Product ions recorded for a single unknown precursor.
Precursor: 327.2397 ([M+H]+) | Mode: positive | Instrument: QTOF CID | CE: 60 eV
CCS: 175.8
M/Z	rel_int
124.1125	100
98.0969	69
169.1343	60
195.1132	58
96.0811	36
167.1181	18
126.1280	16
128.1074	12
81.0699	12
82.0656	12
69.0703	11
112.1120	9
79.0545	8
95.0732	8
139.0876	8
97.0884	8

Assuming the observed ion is [M+H]+, M is 327.2397 - 1.0073 = 326.2324 Da.
Against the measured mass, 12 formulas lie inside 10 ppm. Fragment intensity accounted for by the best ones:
C9H30N10OS -0.2 ppm, 41%
C16H30N4O3 +1.9 ppm, 100%
C14H27FN8 -5.7 ppm, 83%
C9H27FN10O2 +6.7 ppm, 43%
C11H28F2N8O -9.2 ppm, 43%
Evidence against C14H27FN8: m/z 195.1132 is matched only by C10H15N2O2+ from C16H30N4O3.
Best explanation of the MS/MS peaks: C16H30N4O3 (+1.9 ppm, RDBE 4).
Key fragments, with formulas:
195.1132 C10H15N2O2+, loss of C6H16N2O
169.1343 C9H17N2O+, loss of C7H14N2O2
167.1181 C9H15N2O+, loss of C7H16N2O2
128.1074 C7H14NO+, loss of C9H17N3O2
126.1280 C8H16N+, loss of C8H15N3O3
124.1125 C8H14N+, loss of C8H17N3O3
98.0969 C6H12N+, loss of C10H19N3O3
96.0811 C6H10N+, loss of C10H21N3O3
81.0699 C6H9+, loss of C10H22N4O3
The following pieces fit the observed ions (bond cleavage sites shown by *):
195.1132 *CC1CCN(C(C)C(=O)NC(*)=O)CC1
169.1343 *CC1CCN(C(C)C(=O)N*)CC1
167.1181 *CC1CCN(C(C)C(=O)N*)CC1
128.1074 *CN1CC(C)OC(C)C1
These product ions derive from C1CC(CN2CC(C)OC(C)C2)CCN1C(C)C(=O)NC(N)=O, molecular formula C16H30N4O3.
